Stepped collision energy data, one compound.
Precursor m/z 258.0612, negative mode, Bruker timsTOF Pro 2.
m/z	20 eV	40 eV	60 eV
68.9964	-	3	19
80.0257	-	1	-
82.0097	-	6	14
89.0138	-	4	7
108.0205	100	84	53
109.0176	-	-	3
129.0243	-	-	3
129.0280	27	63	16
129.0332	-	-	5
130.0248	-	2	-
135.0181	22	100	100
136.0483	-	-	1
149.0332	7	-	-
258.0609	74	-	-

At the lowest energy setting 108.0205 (C4H2N3O-) is the base peak; at the highest, 135.0181 (C4H2F3N2-) is.
Ionized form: [M-H]-
Formula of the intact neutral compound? C9H8F3N5O
Top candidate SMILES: O=C(Cn1ccc(C(F)(F)F)n1)Nc1cn[nH]c1
